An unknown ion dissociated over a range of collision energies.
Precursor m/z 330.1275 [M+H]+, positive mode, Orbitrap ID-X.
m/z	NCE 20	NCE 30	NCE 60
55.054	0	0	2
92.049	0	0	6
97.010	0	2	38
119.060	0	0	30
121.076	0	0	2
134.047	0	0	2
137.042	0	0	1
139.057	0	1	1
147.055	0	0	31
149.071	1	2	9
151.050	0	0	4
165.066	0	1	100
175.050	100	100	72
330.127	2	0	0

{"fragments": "175.050 C9H7N2O2+, 147.055 C8H7N2O+, 119.060 C7H7N2+, 97.010 C5H5S+", "formula": "C17H19N3O2S", "smiles": "c1(CC(C)CNC(=O)c2ccc3[nH]c(=O)n(C)c3c2)cccs1"}
